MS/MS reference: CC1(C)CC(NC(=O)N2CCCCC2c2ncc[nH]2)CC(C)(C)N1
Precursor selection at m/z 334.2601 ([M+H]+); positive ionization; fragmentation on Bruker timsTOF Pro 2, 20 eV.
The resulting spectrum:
334.2604=53 C18H32N5O+
183.1499=266 C10H19N2O+
152.1192=999 C8H14N3+
84.0817=125 C5H10N+
69.0461=32 C3H5N2+
